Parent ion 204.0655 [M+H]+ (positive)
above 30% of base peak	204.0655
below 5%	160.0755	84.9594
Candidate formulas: C11H9NO3 (-0.1 ppm), C9H11F2NS (+1.0 ppm), C6H10ClN5O (+4.1 ppm); 5 CHNOPSFCl formulas within 5 ppm. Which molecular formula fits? C11H9NO3. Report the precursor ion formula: C11H10NO3+. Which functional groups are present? carboxylic acid, benzene ring. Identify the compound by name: 4-methyl-2-phenyl-1,3-oxazole-5-carboxylic Acid. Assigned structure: Cc1nc(-c2ccccc2)oc1C(=O)O. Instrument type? Orbitrap ID-X. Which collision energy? 20% (normalized).
